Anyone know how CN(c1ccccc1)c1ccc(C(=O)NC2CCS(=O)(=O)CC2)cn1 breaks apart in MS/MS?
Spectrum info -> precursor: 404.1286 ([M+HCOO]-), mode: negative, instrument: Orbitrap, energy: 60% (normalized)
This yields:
# less abundant [5-30%]
44.998, 64.970 [HO2S-], 94.029, 117.996 [C3H4NO2S-], 183.092 [C12H11N2-]
# abundant [30-100%]
41.998 [CNO-], 63.962 [O2S-], 106.066 [C7H8N-]
